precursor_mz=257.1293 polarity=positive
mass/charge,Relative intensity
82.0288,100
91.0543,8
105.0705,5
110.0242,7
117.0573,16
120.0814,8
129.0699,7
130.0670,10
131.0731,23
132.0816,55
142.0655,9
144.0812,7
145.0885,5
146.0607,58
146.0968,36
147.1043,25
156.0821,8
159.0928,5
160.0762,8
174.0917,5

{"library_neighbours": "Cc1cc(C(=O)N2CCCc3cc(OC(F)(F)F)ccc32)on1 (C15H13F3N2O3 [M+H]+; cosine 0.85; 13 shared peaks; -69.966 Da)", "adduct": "[M+H]+", "formula": "C15H16N2O2", "diagnostic_ions": "91.0543 = benzyl/tropylium", "name": "6-methyl-1-(3-methyl-1,2-oxazole-5-carbonyl)-1,2,3,4-tetrahydroquinoline", "smiles": "C1Cc2cc(C)ccc2N(C(=O)c2cc(C)no2)C1", "instrument": "Bruker timsTOF Pro 2", "collision_energy": "40 eV", "ccs": "156.8"}
